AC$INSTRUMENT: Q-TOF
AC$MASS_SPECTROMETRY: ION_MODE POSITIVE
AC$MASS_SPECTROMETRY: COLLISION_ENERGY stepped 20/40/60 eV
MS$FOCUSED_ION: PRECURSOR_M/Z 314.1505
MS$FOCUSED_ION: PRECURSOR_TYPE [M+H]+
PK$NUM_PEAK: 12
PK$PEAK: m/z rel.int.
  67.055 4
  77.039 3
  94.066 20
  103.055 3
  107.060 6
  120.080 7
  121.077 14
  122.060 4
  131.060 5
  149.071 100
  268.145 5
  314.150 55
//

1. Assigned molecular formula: C17H19N3O3
2. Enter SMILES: CC(C)c1ncncc1C(=O)NC(Cc1ccccc1)C(=O)O
